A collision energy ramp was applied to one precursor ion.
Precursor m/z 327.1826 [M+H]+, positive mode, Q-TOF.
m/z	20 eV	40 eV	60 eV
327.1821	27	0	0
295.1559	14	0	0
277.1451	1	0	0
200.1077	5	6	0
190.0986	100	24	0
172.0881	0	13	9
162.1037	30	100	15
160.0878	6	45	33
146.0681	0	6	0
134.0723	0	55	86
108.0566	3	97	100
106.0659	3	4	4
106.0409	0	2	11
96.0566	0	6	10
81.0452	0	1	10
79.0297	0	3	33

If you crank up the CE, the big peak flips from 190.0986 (C10H12N3O+) to 108.0566 (C5H6N3+).
Fragment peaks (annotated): 295.1559 C17H19N4O+, 190.0986 C10H12N3O+, 172.0881 C10H10N3+, 162.1037 C9H12N3+, 160.0878 C9H10N3+, 134.0723 C7H8N3+, 108.0566 C5H6N3+, 106.0409 C5H4N3+
Q: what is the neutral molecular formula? C18H22N4O2
Candidate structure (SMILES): COCc1cccc(NC(=O)C2CCN(c3ncccn3)CC2)c1
